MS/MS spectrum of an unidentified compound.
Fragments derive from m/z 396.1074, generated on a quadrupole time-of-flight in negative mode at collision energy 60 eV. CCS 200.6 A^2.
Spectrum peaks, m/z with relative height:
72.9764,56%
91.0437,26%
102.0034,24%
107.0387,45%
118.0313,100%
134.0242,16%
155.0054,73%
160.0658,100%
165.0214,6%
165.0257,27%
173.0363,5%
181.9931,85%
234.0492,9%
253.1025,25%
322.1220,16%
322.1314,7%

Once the [M-H]- adduct is accounted for, M = 396.1074 + 1.0073 = 397.1147 Da.
formula_candidates=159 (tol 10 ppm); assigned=C17H23N3O4S2; error=+4.2 ppm; rdbe=8
Assigned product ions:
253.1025 C12H17N2O2S-, loss of C5H5NO2S
181.9931 C7H4NO3S-, loss of C10H18N2OS
165.0257 C8H7NOS-, loss of C9H15N2O3S
160.0658 C9H8N2O-, loss of C8H14NO3S2
155.0054 C6H5NO2S-, loss of C11H17N2O2S
118.0313 C7H4NO-, loss of C10H18N2O3S2
102.0034 C3H4NOS-, loss of C14H18N2O3S
91.0437 C6H5N-, loss of C11H17N2O4S2
72.9764 C2HOS-, loss of C15H21N3O3S
Here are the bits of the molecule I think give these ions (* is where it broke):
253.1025 *Nc1ccc(S(=O)(=O)N2CCCCCC2)cc1
181.9931 *C(=O)Nc1ccc(S(*)(=O)=O)cc1
155.0054 *Nc1ccc(S(*)(=O)=O)cc1
118.0313 *C(=O)Nc1ccc(*)cc1
Conclusion: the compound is O=C(CN1CSCC1=O)Nc1ccc(S(=O)(=O)N2CCCCCC2)cc1, formula C17H23N3O4S2.
